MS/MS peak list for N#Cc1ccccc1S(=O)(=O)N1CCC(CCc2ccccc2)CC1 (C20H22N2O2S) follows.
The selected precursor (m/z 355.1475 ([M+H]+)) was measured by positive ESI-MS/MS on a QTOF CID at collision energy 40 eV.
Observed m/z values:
82.0652 30, 84.0809 100, 85.0886 59, 91.0543 19, 98.0964 14, 102.0339 9, 117.0700 9, 131.0604 6, 131.0861 5, 165.9963 11, 174.1269 6, 188.1438 53
CCS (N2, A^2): 184.5
